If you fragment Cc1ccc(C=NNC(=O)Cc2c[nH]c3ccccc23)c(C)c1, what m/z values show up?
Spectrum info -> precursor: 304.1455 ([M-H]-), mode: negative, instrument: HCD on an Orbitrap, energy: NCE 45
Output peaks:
strong (>30%): 41.9980 130.0654 147.0920 173.0711
medium (5-30%): 119.0860 128.0498 131.0606 145.0765 146.0604 156.0446 157.0526 304.1444
